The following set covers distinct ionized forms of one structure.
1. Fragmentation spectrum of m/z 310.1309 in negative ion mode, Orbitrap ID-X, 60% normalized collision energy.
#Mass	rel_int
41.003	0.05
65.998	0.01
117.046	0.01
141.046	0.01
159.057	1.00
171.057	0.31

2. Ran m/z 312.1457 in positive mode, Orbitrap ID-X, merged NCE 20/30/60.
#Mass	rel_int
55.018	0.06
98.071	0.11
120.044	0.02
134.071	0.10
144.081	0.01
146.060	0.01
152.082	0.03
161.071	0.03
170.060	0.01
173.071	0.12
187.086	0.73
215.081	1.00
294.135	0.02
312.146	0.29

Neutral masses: 311.1382 from 310.1309 as [M-H]-; 311.1384 from 312.1457 as [M+H]+.
{"formula": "C16H17N5O2", "fragments": "from the [M+H]+ precursor, 215.081 C12H11N2O2+; 187.086 C11H11N2O+; 173.071 C10H9N2O+; 134.071 C7H8N3+; 98.071 C4H8N3+", "smiles": "Cn1cc(NC(=O)CCCc2nc(=O)c3ccccc3[nH]2)cn1"}
